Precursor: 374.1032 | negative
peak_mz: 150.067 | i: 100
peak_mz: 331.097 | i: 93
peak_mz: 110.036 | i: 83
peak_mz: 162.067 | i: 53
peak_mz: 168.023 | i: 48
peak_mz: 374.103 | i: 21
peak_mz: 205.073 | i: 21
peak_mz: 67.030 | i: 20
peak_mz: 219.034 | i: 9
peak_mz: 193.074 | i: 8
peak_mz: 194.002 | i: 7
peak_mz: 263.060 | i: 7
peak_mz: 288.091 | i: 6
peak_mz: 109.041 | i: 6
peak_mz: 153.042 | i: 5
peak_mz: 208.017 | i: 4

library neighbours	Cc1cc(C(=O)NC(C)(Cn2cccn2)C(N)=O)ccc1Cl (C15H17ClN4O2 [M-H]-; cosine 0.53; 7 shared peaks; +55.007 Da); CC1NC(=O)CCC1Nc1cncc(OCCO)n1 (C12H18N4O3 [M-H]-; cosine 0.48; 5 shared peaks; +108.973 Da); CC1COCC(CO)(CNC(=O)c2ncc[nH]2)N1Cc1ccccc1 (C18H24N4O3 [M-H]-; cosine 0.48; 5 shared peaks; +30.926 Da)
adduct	[M-H]-
neutral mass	375.1098
formula	C17H18ClN5O3
fragments	331.097 C16H16ClN4O2-, 150.067 C7H8N3O-, 110.036 C4H4N3O-
groups	amide, benzene ring, pyrrolidine, pyrazole, aryl chloride
smiles	Cc1ccc(Cl)cc1C(=O)N1CCC(NC(=O)c2cc(C(N)=O)[nH]n2)C1
instrument	Bruker timsTOF Pro 2
collision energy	40 eV
ccs	194.7
